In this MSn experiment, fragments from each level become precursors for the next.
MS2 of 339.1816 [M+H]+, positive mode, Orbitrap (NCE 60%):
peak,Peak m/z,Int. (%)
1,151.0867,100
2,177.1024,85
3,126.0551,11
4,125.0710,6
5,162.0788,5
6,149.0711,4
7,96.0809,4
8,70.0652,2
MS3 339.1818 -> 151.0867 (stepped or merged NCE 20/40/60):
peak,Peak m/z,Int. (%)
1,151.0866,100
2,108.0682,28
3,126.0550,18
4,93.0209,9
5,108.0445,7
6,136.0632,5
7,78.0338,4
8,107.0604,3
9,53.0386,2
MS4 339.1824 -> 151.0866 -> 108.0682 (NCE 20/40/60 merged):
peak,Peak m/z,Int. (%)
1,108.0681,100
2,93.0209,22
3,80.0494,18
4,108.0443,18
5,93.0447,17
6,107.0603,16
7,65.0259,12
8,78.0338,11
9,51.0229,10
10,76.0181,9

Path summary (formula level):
C19H23N4O2+ -(C11H12N2O)-> C8H11N2O+ -(C2H3O)-> C6H8N2+
1. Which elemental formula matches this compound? C19H22N4O2
2. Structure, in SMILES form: COc1ccnc(N2CCN(C(C)c3nc4ccccc4o3)CC2)c1
